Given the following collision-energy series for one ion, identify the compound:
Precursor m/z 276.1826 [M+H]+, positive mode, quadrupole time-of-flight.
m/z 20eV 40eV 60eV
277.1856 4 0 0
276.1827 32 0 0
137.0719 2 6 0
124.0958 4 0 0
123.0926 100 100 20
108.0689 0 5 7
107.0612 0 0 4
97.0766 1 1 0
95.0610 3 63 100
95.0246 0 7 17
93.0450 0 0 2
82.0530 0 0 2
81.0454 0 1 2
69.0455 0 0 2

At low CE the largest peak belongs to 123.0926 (C7H11N2+); by high CE, 95.0610 (C5H7N2+) is largest.
Question: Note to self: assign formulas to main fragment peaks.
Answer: 123.0926 C7H11N2+, 95.0610 C5H7N2+, 95.0246 C4H3N2O+
Question: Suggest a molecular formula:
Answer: C14H21N5O
Question: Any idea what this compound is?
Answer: N-[1-(1-ethyl-1H-imidazol-2-yl)ethyl]-1-(propan-2-yl)-1H-pyrazole-3-carboxamide
Question: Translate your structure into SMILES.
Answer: CCn1ccnc1C(C)NC(=O)c1ccn(C(C)C)n1
